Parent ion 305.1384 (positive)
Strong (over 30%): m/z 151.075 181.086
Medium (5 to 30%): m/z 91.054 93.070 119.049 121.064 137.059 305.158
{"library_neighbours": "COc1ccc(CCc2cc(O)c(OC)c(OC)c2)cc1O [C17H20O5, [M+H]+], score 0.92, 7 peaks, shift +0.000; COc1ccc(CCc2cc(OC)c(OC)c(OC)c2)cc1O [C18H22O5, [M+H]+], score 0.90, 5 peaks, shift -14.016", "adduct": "[M+H]+", "neutral_mass": "304.1311", "formula": "C17H20O5", "fragments": "181.086 C10H13O3+; 151.075 C9H11O2+; 137.059 C8H9O2+; 119.049 C8H7O+; 91.054 C7H7+", "diagnostic_ions": "91.054 = benzyl/tropylium", "class": "Phenylpropanoids and polyketides / Stilbenes", "np_class": "Shikimates and Phenylpropanoids; Stilbenoids", "groups": "phenol, methoxy, benzene ring", "smiles": "COc1cc(CCc2cc(OC)c(O)c(OC)c2)ccc1O", "name": "Dendrophenol", "main_family": "Orchidaceae", "instrument": "Orbitrap ID-X", "collision_energy": "30% (normalized)"}
